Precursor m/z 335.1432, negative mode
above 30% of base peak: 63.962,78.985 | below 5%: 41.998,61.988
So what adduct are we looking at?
[M-H]-
Predicted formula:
C17H24N2O3S
Q: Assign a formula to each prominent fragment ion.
78.985 CH3O2S-, 63.962 O2S-, 41.998 CNO-
Output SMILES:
C1(NC(=O)N2CCC(Cc3ccccc3)CC2)CCS(=O)(=O)C1
Instrument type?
Orbitrap ID-X
Energy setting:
NCE 60%
